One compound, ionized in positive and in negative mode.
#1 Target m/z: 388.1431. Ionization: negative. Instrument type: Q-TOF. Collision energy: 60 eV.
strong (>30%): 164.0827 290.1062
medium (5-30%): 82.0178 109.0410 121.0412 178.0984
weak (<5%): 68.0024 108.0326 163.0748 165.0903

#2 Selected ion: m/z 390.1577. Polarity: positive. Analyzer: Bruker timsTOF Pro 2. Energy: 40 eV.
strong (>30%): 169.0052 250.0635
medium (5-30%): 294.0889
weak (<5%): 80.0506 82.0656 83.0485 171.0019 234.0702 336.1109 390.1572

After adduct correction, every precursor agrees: 389.1504 from 388.1431 as [M-H]-, 389.1504 from 390.1577 as [M+H]+.
1. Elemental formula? C20H24ClN3O3
2. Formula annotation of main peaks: from the [M-H]- precursor, 290.1062 C15H17ClN3O-; 178.0984 C9H12N3O-; 164.0827 C8H10N3O-; 121.0412 C6H5N2O-; 109.0410 C5H5N2O-
3. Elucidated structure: O=C(O)c1ccc(Cl)c(CN2CCC(Cc3nc(C4CCC4)no3)CC2)c1
